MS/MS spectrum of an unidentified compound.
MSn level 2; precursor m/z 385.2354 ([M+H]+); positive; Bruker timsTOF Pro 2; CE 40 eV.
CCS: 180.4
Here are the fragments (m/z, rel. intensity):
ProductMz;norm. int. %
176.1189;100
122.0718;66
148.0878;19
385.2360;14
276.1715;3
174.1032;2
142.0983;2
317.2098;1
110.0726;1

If [M+H]+ is correct, the neutral compound is 385.2354 - 1.0073 = 384.2281 Da.
Mass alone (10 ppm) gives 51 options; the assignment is C20H28N6O2, error +2.0 ppm, RDBE 10.
Peak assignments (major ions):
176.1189 C10H14N3+, loss of C10H15N3O2
148.0878 C8H10N3+, loss of C12H19N3O2
122.0718 C6H8N3+, loss of C14H21N3O2
The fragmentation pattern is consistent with c1cc(C)nc(N2CCC(N3C(=O)NC4CN(C(=O)C5CC5)CCC43)CC2)n1, formula C20H28N6O2.
